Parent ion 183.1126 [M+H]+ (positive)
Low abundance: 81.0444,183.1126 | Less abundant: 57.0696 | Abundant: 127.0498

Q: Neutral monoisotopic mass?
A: 182.1055
Q: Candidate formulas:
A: C9H14N2O2 (-1.1 ppm), C4H15ClN6 (+3.6 ppm)
Q: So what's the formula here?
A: C9H14N2O2
Q: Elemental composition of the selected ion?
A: C9H15N2O2+
Q: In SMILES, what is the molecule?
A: c1(CC(=O)O)cnn(C(C)(C)C)c1
Q: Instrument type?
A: Orbitrap ID-X
Q: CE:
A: NCE 20%
